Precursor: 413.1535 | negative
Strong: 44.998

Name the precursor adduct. [M+HCOO]-. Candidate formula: C18H22F2N2O4. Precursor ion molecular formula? C19H23F2N2O6-. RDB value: 8. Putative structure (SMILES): COc1ccc(C(=O)N2CCC(NC(=O)C3CC3)CC2)cc1OC(F)F. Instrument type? Orbitrap ID-X. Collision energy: NCE 60.
